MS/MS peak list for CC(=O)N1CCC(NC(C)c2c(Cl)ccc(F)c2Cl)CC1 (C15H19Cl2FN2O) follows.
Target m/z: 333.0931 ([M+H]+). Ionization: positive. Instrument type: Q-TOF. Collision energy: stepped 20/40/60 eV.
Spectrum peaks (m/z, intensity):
84.0810 100
99.0231 15
119.0299 9
120.0376 38
126.0920 99
135.0002 25
136.0078 26
143.1187 78
155.0066 46
156.0138 26
170.9770 10
190.9834 78
333.0935 79
